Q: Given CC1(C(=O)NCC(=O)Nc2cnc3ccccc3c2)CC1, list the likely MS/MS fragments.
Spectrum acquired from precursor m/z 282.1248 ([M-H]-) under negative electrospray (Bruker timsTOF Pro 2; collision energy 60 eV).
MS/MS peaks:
# m/z,intensidade %,atribuição
116.051,100,
141.045,6,C9H5N2-
143.062,86,C9H7N2-
